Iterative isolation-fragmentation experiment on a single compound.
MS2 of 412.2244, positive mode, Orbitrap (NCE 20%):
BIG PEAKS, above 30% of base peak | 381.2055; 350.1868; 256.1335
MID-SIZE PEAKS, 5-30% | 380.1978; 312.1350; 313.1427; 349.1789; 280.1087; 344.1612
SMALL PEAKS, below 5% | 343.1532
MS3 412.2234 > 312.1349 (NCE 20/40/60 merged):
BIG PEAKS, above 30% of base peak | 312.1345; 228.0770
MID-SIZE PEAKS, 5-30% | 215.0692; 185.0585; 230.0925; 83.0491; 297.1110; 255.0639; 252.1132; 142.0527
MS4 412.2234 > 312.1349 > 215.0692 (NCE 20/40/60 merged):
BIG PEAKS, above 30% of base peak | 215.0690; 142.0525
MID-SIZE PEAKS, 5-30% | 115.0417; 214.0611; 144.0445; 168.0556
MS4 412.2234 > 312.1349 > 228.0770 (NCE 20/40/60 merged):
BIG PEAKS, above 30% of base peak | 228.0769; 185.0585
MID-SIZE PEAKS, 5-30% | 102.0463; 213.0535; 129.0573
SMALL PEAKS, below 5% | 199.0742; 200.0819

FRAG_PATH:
C23H30N3O4+ -(C6H12O)-> C17H18N3O3+ -(C5H8O)-> C12H10N3O2+
{"adduct": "[M+H]+", "formula": "C23H29N3O4", "class": "Indoles and derivatives / Pyridoindoles", "smiles": "C=CC(C)(C)C12C=C(OC)C(=O)N3C(C(C)C)C(=O)NC31N(OC)c1ccccc12"}
